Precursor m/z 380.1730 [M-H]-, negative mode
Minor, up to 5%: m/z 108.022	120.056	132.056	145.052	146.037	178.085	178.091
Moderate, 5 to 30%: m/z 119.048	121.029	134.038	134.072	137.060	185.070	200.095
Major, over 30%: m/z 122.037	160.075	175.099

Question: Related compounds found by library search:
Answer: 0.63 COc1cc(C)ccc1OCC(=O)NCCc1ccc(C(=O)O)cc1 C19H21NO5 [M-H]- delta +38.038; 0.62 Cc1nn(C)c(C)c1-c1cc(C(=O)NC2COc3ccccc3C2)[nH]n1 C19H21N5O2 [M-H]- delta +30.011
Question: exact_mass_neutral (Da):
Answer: 381.1801
Question: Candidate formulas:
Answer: C13H28F4N3O3P (-0.4 ppm), C20H23N5O3 (+0.5 ppm), C13H29ClN7O2P (-1.6 ppm), C20H31NO2S2 (+1.7 ppm); 60 CHNOPSFCl formulas within 10 ppm
Question: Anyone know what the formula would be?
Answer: C20H23N5O3
Question: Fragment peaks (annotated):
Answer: 175.099 C9H11N4-, 160.075 C10H10NO-, 137.060 C8H9O2-, 122.037 C5H4N3O-, 121.029 C7H5O2-
Question: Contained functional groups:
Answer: amide; methoxy; benzene ring; pyrazole
Question: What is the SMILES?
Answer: COc1ccc2c(c1)OCC(NC(=O)c1cc(-c3c(C)nn(C)c3C)n[nH]1)C2
Question: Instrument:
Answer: Bruker timsTOF Pro 2
Question: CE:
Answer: 60 eV
Question: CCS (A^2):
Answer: 209.2
